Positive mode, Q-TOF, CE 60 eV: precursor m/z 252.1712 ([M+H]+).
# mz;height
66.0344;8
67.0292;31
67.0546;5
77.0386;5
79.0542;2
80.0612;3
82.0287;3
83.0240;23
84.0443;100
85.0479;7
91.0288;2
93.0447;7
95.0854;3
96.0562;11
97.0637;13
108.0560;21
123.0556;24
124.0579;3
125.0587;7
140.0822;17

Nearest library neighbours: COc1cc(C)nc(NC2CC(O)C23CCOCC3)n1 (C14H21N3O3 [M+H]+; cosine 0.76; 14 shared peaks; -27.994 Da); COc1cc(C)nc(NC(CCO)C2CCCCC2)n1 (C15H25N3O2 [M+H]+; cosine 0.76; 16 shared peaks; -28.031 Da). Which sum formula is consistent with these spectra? C13H21N3O2. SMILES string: COc1cc(C)nc(NC(C)C2CCOCC2)n1.
